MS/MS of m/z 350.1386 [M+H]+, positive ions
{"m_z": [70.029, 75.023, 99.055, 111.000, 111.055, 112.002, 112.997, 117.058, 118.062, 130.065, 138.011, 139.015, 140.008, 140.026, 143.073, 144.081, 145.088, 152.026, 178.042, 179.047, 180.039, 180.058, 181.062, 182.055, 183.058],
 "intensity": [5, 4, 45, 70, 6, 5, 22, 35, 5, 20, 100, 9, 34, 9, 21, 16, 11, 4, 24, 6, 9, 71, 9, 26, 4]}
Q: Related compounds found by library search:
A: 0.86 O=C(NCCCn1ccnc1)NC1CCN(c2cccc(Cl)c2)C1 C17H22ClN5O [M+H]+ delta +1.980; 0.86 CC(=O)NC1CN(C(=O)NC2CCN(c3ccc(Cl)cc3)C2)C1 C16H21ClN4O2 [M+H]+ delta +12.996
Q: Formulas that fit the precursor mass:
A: C16H20ClN5O2 (+2.2 ppm), C13H24Cl2F3N3 (+4.0 ppm), C13H23F4NO3S (-6.2 ppm), C9H25ClN5O5P (+9.0 ppm); 71 CHNOPSFCl formulas within 10 ppm
Q: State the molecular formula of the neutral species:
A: C16H20ClN5O2
Q: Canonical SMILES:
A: c1(CCNC(=O)NC2CCN(c3ccc(Cl)cc3)C2)nc(C)no1
Q: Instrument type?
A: Bruker timsTOF Pro 2
Q: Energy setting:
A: 60 eV
Q: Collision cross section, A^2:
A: 183.1
